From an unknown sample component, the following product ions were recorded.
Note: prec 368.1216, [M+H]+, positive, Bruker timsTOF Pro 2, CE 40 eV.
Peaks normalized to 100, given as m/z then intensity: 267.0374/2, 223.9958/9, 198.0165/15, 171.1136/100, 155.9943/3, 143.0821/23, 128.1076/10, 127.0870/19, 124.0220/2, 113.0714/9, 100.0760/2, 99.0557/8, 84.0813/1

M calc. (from [M+H]+): 368.1216 - 1.0073 = 367.1143 Da
Elemental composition C15H21N5O2S2 (+1.8 ppm, RDBE 8), picked from 107 formulas within 10 ppm.
The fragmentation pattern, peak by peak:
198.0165 C7H8N3S2+, loss of C8H14N2O2
171.1136 C8H15N2O2+, loss of C7H7N3S2
143.0821 C6H11N2O2+, loss of C9H11N3S2
128.1076 C7H14NO+, loss of C8H8N4OS2
127.0870 C6H11N2O+, loss of C9H11N3OS2
Explained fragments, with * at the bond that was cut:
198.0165 *Nc1nc(-c2sccc2C)ns1
171.1136 *C(=O)NCCN1CCCOCC1
128.1076 *CCN1CCCOCC1
Note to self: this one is C(=O)(NCCN1CCCOCC1)Nc1nc(-c2sccc2C)ns1, C15H21N5O2S2.
